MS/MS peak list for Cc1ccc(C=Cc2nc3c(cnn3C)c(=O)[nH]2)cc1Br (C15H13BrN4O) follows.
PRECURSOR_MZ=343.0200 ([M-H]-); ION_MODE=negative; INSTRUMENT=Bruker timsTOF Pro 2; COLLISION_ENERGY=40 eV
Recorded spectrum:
| MZ | Int. | Ion |
| ----- | ----- | ----- |
| 78.9192 | 100 | Br- |
| 343.0198 | 93 | C15H12BrN4O- |
| 326.9893 | 26 | C14H8BrN4O- |
| 248.0703 | 13 | C14H8N4O- |
| 263.0942 | 12 | C15H11N4O- |
| 234.0680 | 6 | C14H8N3O- |
| 79.0305 | 5 |  |
| 261.0798 | 5 |  |
CCS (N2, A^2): 179.7
